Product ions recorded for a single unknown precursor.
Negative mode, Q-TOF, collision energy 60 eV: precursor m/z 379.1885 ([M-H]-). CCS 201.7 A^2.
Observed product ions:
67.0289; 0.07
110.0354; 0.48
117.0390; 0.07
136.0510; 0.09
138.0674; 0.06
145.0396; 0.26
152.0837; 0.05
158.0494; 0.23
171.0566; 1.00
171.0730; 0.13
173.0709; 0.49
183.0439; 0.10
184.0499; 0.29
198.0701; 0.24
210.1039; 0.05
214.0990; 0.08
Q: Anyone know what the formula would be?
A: C20H24N6O2
Q: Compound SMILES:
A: CCOc1ccnc(N2CCN(C(C)c3nc4ccccc4c(=O)[nH]3)CC2)n1
